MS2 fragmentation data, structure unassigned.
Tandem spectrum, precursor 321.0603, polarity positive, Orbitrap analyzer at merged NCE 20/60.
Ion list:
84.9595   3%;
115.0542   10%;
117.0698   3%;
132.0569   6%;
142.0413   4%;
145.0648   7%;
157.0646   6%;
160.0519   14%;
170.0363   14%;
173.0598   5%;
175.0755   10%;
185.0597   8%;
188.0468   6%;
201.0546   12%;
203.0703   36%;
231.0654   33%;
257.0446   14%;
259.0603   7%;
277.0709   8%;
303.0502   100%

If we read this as [M+H]+, the neutral should be 321.0603 - 1.0073 = 320.0530 Da.
Q: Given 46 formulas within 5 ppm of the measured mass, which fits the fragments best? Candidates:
C13H14F2O5S +0.1 ppm, 81%
C15H12O8 -0.6 ppm, 99%
C11H8F4N4O3 -0.7 ppm, 73%
C12H12F3N2O3P -2.3 ppm, 88%
C16H16O3S2 -3.3 ppm, 81%
The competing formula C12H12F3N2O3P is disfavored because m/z 231.0654, explained by C15H12O8 as C13H11O4+, is not a subformula ion of it.
Formula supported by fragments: C15H12O8, -0.6 ppm, RDBE 10.
Fragment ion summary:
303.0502 C15H11O7+, loss of water (H2O)
257.0446 C14H9O5+, loss of CH4O3
231.0654 C13H11O4+, loss of C2H2O4
203.0703 C12H11O3+, loss of C3H2O5
201.0546 C12H9O3+, loss of C3H4O5
Interpreted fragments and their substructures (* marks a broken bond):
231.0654 *c1cc(C)c(-c2cc(OC)cc(O)c2*)c(=O)o1
What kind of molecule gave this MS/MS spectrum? Benzenoids > Benzene and substituted derivatives > Benzoic acids and derivatives
Answer: alternarian acid; C15H12O8; COc1cc(O)c(C(=O)O)c(-c2c(C)cc(C(=O)O)oc2=O)c1
